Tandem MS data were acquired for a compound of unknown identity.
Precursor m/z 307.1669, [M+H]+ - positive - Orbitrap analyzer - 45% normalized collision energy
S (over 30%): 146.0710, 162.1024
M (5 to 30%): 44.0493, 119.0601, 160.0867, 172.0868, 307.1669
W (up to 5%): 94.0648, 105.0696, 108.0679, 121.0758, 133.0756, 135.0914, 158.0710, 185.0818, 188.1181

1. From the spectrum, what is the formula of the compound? C17H18N6
2. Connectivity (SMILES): N#Cc1ccc(N2CCN(c3ccc(C4CC4)nn3)CC2)nc1
3. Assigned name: 6-[4-(6-Cyclopropylpyridazin-3-yl)piperazin-1-yl]pyridine-3-carbonitrile
